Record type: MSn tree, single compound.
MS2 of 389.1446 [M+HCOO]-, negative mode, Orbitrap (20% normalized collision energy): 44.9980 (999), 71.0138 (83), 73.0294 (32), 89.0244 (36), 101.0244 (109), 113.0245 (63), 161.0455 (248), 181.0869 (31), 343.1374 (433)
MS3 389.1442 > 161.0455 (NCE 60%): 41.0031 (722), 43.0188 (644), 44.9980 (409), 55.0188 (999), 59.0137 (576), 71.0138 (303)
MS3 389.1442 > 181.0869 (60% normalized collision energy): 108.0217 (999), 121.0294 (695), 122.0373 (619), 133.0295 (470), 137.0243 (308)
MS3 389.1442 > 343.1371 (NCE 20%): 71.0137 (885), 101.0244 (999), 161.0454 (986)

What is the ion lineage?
C17H25O10- -(C11H16O5)-> C6H9O5-
C17H25O10- -(C7H12O7)-> C10H13O3-
C17H25O10- -(CH2O2)-> C16H23O8-
{"formula": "C16H24O8", "class": "Organooxygen compounds / Carbohydrates and carbohydrate conjugates", "name": "(-)-erythro-Anethole glycol 2-glucoside", "smiles": "OC1C(CO)OC(OC(C)C(O)c2ccc(OC)cc2)C(O)C1O"}
